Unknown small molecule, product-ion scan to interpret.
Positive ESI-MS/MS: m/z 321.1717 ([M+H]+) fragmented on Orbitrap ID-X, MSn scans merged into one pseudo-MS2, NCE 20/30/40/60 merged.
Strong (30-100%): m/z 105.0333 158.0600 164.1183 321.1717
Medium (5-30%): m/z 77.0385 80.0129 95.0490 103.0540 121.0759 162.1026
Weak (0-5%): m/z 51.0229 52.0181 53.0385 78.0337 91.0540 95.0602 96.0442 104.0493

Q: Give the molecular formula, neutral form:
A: C19H20N4O
Q: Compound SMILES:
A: c1(N2CCN(Cc3cnoc3-c3ccccc3)CC2)ccccn1
Q: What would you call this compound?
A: 1-[(5-PHENYL-1,2-OXAZOL-4-YL)METHYL]-4-(PYRIDIN-2-YL)PIPERAZINE
